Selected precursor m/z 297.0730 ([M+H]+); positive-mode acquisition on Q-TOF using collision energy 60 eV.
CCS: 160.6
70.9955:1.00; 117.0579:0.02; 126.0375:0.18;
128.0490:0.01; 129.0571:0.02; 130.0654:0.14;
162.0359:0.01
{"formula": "C13H16N2O2S2", "smiles": "CCc1nc(CNc2ccccc2S(C)(=O)=O)cs1"}
